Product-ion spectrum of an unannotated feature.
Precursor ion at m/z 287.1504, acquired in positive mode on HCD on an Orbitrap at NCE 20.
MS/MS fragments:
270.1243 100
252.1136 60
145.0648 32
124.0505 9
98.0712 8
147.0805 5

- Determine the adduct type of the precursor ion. [M+H]+
- What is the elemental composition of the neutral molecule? C15H18N4O2
- Compound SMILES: c1ccc(OC)c2c1C(N)(C(=O)Nc1ccn(C)n1)CC2
